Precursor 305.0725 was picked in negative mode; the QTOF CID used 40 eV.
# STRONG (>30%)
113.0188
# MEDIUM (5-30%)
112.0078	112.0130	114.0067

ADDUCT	[M-H]-
FORMULA	C13H14N4O3S
SMILES	COc1ncccc1CNC(=O)C(=O)Nc1nc(C)cs1
